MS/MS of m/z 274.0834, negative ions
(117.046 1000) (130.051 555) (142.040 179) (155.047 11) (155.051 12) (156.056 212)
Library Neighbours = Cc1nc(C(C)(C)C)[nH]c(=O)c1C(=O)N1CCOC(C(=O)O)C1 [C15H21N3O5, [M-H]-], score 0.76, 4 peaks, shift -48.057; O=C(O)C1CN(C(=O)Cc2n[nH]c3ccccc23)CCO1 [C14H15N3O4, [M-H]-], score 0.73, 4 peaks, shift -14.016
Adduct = [M-H]-
Formula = C13H13N3O4
Precursor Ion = C13H12N3O4-
Fragments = 156.056 C9H6N3-; 142.040 C8H4N3-; 130.051 C5H8NO3-; 117.046 C7H5N2-
Smiles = O=C(O)C1CN(C(=O)c2cnn3ccccc23)CCO1
Name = 4-{pyrazolo[1,5-a]pyridine-3-carbonyl}morpholine-2-carboxylic acid
Instrument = Bruker timsTOF Pro 2
Collision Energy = 40 eV
Ccs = 162.5
